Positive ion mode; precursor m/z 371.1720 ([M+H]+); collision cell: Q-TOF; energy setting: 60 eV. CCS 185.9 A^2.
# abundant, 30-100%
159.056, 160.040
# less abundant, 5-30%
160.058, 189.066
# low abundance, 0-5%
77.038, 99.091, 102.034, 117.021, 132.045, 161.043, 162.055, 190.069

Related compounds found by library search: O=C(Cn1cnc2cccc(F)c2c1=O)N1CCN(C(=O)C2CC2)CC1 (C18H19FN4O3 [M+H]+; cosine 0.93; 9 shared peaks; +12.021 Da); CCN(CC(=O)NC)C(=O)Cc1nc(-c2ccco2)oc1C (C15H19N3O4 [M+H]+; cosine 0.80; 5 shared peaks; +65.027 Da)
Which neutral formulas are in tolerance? C19H22N4O4 (+1.7 ppm), C17H27FN4S2 (-3.8 ppm), C19H23ClN6 (-6.9 ppm); 78 CHNOPSFCl formulas within 10 ppm
Suggest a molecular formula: C19H22N4O4
Diagnostic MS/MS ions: 77.038 = phenyl
Proposed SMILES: COc1ccc2c(=O)n(CC(=O)N3CCN(C(=O)C4CC4)CC3)cnc2c1
